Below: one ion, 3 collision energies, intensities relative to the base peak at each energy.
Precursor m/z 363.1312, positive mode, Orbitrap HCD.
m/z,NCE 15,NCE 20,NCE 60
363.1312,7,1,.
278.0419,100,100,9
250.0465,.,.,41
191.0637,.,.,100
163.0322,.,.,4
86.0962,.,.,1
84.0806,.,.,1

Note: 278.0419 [C12H12N3OS2+] is the top peak at low CE, replaced by 191.0637 [C10H11N2S+] once the energy is high.
Adduct: [M+H]+
Fragments: 278.0419 C12H12N3OS2+, 250.0465 C11H12N3S2+, 191.0637 C10H11N2S+
Formula: C17H22N4OS2
Smiles: c12c(N)nc(SCC(=O)N3CCCCC3)nc1sc1c2CCCC1
